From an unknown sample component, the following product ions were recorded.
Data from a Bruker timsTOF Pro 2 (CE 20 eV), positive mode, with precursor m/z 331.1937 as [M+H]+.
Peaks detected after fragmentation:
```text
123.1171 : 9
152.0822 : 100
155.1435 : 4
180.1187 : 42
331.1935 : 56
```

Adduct [M+H]+ -> M = 331.1937 - 1.0073 = 330.1864 Da
formula_candidates=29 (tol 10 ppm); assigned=C18H23FN4O; error=+2.5 ppm; rdbe=9
Annotated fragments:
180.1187 C11H15FN+, loss of C7H9N3O
152.0822 C7H10N3O+, loss of C11H14FN
Fragments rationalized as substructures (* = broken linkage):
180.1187 *N1CCC(Cc2ccc(F)cc2)C1
152.0822 *C(=O)Nc1cc(CC)nn1C
ID: CCc1cc(NC(=O)N2CCC(Cc3ccc(F)cc3)C2)n(C)n1  FORMULA: C18H23FN4O
